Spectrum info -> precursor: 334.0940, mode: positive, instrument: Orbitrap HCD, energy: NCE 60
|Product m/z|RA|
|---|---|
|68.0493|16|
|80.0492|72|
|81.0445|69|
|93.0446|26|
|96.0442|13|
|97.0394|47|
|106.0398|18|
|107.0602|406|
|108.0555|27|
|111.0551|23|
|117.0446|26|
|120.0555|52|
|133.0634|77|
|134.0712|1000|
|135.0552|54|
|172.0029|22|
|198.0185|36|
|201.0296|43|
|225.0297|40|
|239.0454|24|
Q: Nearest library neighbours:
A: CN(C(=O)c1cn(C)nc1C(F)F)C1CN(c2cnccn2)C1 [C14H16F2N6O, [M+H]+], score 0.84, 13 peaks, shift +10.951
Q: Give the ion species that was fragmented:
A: [M+H]+
Q: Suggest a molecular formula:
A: C15H13F2N5S
Q: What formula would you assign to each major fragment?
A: 134.0712 C7H8N3+, 133.0634 C7H7N3+, 107.0602 C6H7N2+
Q: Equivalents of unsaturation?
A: 11
Q: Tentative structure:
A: CN(c1nc2c(F)cc(F)cc2s1)C1CN(c2cnccn2)C1
